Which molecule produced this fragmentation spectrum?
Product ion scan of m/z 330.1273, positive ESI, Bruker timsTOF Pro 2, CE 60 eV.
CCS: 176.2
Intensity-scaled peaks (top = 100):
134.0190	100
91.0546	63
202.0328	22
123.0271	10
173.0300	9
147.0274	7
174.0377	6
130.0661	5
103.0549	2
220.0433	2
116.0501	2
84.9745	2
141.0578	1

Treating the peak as [M+H]+ leaves a neutral of 330.1273 - 1.0073 = 329.1200 Da.
Exam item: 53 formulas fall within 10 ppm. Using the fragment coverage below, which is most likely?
C8H21FN7O2PS +0.3 ppm, 98%
C17H19N3O2S +0.7 ppm, 100%
C10H19N9S2 -1.4 ppm, 90%
C12H20ClN7S +3.3 ppm, 100%
C10H16FN9OS +5.4 ppm, 100%
In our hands C17H19N3O2S and C12H20ClN7S covered the product ions equally; we went with C17H19N3O2S (+0.7 ppm, RDBE 10).
How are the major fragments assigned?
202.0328 C11H8NOS+, loss of C6H12N2O
174.0377 C10H8NS+, loss of C7H12N2O2
173.0300 C10H7NS+, loss of C7H13N2O2
91.0546 C7H7+, loss of C10H13N3O2S; benzyl/tropylium
Which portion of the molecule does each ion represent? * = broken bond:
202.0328 *C(=O)c1csc(Cc2ccccc2)n1
174.0377 *c1csc(Cc2ccccc2)n1
173.0300 *c1csc(Cc2ccccc2)n1
91.0546 *Cc1ccccc1
This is (3S,4S)-1-(2-benzyl-1,3-thiazole-4-carbonyl)-4-methylpyrrolidine-3-carboxamide (C17H19N3O2S): CC1CN(C(=O)c2csc(Cc3ccccc3)n2)CC1C(N)=O
